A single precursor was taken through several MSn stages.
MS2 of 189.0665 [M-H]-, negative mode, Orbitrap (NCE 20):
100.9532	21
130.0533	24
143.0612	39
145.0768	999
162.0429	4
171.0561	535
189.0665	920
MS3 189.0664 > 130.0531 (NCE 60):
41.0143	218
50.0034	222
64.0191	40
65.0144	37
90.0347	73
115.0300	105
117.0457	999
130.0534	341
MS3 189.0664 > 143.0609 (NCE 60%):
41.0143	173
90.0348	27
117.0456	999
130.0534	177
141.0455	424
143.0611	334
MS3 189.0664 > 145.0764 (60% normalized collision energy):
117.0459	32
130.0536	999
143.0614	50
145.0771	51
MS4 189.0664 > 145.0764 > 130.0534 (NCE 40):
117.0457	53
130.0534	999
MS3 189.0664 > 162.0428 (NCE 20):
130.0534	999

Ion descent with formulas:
C10H9N2O2- -(C2H3O2)-> C8H6N2-
C10H9N2O2- -(CH2O2)-> C9H7N2-
C10H9N2O2- -(CO2)-> C9H9N2- -(CH3)-> C8H6N2-
C10H9N2O2- -(C2H3)-> C8H6N2O2-
Formula: C10H10N2O2
Class: Organoheterocyclic compounds > Benzimidazoles
Smiles: O=C(O)CCc1nc2ccccc2[nH]1
Name: Procodazole
